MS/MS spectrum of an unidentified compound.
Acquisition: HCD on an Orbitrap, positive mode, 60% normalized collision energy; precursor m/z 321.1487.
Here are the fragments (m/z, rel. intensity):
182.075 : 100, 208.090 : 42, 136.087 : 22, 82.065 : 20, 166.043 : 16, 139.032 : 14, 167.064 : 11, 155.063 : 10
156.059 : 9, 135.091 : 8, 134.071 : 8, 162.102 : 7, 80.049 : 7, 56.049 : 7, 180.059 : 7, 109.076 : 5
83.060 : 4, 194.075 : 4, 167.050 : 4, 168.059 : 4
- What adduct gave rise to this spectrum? [M+H]+
- Monoisotopic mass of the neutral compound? 320.1419
- Ion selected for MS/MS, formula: C14H21N6OS+
- Identify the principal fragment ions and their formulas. 208.090 C10H14N3S+; 182.075 C8H12N3S+; 167.064 C8H11N2S+; 166.043 C7H8N3S+; 156.059 C6H10N3S+; 139.032 C6H7N2S+; 136.087 C7H10N3+; 82.065 C5H8N+
- Fragment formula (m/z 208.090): C10H14N3S+
- To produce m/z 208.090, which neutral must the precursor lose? C4H7N3O
- Elemental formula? C14H20N6OS
- Hydrogen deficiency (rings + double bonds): 8
- Structural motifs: tertiary amine, aniline nitrogen, thioether, piperazine, pyrimidine
- 2D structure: CSc1ncc(C)c(N2CCN(Cc3noc(C)n3)CC2)n1
- Best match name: 5-methyl-4-{4-[(5-methyl-1,2,4-oxadiazol-3-yl)methyl]piperazin-1-yl}-2-(methylsulfanyl)pyrimidine
